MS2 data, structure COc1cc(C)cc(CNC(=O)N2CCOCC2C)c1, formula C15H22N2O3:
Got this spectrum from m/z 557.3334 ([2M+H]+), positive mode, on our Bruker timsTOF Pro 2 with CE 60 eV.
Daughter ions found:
m/z | abundance | annotation
:-: | :-: | :-:
84.0817 | 5 | C5H10N+
102.0919 | 93 | C5H12NO+
105.0722 | 2 | 
119.0514 | 3 | 
128.0715 | 20 | C6H10NO2+
135.0811 | 100 | C9H11O+
160.1106 | 4 | 
178.0868 | 2 | C10H12NO2+
279.1715 | 3 | C15H23N2O3+
